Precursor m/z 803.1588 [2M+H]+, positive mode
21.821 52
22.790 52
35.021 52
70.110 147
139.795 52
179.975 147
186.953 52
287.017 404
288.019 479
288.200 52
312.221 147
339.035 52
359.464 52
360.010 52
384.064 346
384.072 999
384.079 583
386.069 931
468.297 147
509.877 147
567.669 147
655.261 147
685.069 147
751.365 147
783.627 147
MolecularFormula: C17H15ClF3N3O3. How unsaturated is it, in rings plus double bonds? 10. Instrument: Bruker timsTOF Pro 2. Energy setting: 60 eV. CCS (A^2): 245.1.
